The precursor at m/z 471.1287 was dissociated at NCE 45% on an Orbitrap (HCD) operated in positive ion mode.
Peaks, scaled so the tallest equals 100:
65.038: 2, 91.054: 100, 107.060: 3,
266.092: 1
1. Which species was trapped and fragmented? [M+H]+
2. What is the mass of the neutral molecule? 470.1202
3. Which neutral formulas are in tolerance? C13H25Cl2N10O3P (-2.5 ppm), C23H17F3N4O4 (+2.6 ppm), C23H25F3O3S2 (+3.6 ppm), C18H24F2O12 (-4.6 ppm); 197 CHNOPSFCl formulas within 5 ppm
4. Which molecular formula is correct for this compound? C23H17F3N4O4
5. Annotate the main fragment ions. 91.054 C7H7+
6. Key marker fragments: 91.054 = benzyl/tropylium
7. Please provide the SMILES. O=C(Cn1c(=O)n(Cc2ccccc2)c(=O)c2ncccc21)Nc1ccc(OC(F)(F)F)cc1
